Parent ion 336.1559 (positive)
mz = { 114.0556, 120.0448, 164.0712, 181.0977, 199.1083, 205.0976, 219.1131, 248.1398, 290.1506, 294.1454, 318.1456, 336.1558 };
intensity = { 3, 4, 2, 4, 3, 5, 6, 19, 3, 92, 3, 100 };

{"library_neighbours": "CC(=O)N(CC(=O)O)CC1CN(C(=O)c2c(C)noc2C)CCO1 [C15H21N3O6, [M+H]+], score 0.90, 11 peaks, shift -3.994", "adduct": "[M+H]+", "neutral_mass": "335.1481", "formula": "C16H21N3O5", "smiles": "CC(=O)N(CC(=O)O)CC1CN(C(=O)c2cncc(C)c2)CCO1", "instrument": "Bruker timsTOF Pro 2", "collision_energy": "20 eV", "ccs": "174.6"}
